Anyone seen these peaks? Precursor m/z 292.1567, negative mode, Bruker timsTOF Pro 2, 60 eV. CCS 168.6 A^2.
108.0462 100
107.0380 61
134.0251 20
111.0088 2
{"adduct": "[M-H]-", "formula": "C16H23NO4", "fragments": "134.0251 C7H4NO2-; 108.0462 C6H6NO-; 107.0380 C6H5NO-", "smiles": "CCOc1ccccc1NC(=O)CC(CC)(CC)C(=O)O"}
